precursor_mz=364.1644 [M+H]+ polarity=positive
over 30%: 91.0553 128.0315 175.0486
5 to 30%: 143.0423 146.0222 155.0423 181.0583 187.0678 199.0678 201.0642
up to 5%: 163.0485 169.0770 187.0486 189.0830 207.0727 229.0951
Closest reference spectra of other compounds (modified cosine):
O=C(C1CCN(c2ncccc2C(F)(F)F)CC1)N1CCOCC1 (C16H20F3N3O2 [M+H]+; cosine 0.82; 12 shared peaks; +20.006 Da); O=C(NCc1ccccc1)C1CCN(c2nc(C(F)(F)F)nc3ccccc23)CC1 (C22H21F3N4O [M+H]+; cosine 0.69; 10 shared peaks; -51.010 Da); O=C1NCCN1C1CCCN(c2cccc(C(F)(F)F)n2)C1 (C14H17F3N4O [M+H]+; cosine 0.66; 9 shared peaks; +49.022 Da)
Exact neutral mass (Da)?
363.1558
Which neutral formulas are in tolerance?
C19H20F3N3O (+3.5 ppm), C13H23ClFN7O2 (-4.0 ppm), C14H21N9OS (-5.1 ppm), C20H26ClNO3 (-8.3 ppm); 67 CHNOPSFCl formulas within 10 ppm
Formula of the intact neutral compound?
C19H20F3N3O
Note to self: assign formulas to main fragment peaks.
201.0642 C9H8F3N2+, 187.0486 C8H6F3N2+, 175.0486 C7H6F3N2+, 163.0485 C6H6F3N2+, 146.0222 C6H3F3N+
Translate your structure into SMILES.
c1ccc(CNC(=O)C2CCN(c3ncccc3C(F)(F)F)CC2)cc1
Which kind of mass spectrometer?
Bruker timsTOF Pro 2
CE:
60 eV
Collision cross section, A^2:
180.1
